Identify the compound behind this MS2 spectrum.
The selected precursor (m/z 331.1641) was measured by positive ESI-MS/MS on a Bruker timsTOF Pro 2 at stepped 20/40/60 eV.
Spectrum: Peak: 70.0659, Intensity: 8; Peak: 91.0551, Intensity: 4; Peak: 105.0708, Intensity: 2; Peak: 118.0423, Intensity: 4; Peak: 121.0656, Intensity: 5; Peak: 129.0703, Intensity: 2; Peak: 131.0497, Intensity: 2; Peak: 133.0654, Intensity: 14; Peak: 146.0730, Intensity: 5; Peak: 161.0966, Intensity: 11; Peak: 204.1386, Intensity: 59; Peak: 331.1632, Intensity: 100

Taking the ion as [M+H]+, the neutral mass is 331.1641 - 1.0073 = 330.1568 Da.
Accurate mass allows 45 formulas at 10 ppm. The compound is C16H21F3N2O2 (+4.0 ppm, 6 rings plus double bonds).
Going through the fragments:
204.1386 C13H18NO+, loss of C3H4F3NO
161.0966 C11H13O+, loss of C5H9F3N2O
146.0730 C10H10O+, loss of C6H12F3N2O
70.0659 C4H8N+, loss of C12H14F3NO2
Annotation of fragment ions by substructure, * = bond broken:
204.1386 *CN1CCC(c2cccc(OC)c2)CC1
Match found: C16H21F3N2O2 / COc1cccc(C2CCN(CC(=O)NCC(F)(F)F)CC2)c1
